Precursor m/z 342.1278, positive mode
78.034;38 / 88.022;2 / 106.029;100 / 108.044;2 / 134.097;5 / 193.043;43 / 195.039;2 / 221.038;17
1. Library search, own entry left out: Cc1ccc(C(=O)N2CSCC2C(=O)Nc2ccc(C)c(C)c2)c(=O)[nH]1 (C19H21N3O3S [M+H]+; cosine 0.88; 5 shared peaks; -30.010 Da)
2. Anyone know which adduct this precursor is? [M+H]+
3. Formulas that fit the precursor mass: C18H19N3O2S (+2.1 ppm), C15H18ClF2N5 (-4.0 ppm), C17H18F3NO3 (-9.8 ppm); 65 CHNOPSFCl formulas within 10 ppm
4. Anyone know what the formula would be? C18H19N3O2S
5. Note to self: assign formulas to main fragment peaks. 193.043 C9H9N2OS+; 134.097 C9H12N+; 106.029 C6H4NO+; 78.034 C5H4N+
6. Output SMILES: Cc1ccc(NC(=O)C2CSCN2C(=O)c2cccnc2)cc1C
7. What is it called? N-(3,4-dimethylphenyl)-3-(pyridine-3-carbonyl)-1,3-thiazolidine-4-carboxamide
8. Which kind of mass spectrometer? Bruker timsTOF Pro 2
9. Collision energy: stepped 20/40/60 eV
10. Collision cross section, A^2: 184.8
